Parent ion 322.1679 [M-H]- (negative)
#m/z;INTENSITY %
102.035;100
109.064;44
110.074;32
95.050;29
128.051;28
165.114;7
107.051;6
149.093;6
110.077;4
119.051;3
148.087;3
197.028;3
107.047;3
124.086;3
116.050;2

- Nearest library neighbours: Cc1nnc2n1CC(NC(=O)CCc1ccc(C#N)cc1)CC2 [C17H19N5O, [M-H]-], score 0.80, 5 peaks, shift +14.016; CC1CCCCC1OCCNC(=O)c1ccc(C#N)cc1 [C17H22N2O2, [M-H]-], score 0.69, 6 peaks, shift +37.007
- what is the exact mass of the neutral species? 323.1746
- Candidate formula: C18H21N5O
- Report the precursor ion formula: C18H20N5O-
- Assigned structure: C(Cc1ccc(C#N)cc1)C(=O)NC1CCc2nnc(CC)n2C1
- Which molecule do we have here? 3-(4-cyanophenyl)-N-{3-ethyl-5H,6H,7H,8H-[1,2,4]triazolo[4,3-a]pyridin-6-yl}propanamide
- Which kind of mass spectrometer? Bruker timsTOF Pro 2
- Which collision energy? 60 eV
- CCS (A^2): 183.4
